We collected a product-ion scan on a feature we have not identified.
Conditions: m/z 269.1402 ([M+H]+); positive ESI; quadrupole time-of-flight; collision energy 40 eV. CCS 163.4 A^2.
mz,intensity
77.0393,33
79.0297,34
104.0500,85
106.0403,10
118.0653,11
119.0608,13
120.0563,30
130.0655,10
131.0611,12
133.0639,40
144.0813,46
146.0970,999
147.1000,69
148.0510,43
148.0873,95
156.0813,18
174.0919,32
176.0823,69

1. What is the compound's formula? C15H16N4O
2. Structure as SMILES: O=C1C(Nc2cnccn2)CCCN1c1ccccc1
